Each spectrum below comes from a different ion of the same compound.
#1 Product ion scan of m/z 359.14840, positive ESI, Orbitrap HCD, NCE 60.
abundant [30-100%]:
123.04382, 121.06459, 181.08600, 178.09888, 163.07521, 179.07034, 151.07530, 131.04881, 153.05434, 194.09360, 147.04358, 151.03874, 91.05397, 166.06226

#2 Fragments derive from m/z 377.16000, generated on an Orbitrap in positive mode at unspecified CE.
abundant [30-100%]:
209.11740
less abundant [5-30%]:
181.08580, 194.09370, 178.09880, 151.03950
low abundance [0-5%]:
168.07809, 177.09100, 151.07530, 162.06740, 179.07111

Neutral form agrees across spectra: 376.1517 from 359.14840 as [M+H-H2O]+, 376.1527 from 377.16000 as [M+H]+.
Question: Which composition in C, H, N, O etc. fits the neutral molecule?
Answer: C20H24O7
Question: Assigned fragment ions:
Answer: from the [M+H-H2O]+ precursor, 181.08600 C10H13O3+; 178.09888 C11H14O2+; 163.07521 C10H11O2+; 123.04382 C7H7O2+; 121.06459 C8H9O+
Question: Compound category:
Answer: Benzoic acids and derivatives
Question: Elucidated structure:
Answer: COc1cc(C(=O)O)ccc1OC(C)Cc1cc(OC)c(OC)c(OC)c1
Question: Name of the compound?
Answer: 3-methoxy-4-[1-(3,4,5-trimethoxyphenyl)propan-2-yloxy]benzoic acid
